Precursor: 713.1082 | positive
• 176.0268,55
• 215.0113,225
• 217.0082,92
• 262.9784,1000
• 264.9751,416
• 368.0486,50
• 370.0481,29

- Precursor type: [2M+Na]+
- Mass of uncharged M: 345.0590
- Which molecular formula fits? C18H16ClNO2S
- Can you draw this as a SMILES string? Cc1ccc(CS(=O)Cc2coc(-c3ccccc3Cl)n2)cc1
- Instrument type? Bruker timsTOF Pro 2
- Energy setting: 60 eV
- Collision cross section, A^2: 248.9
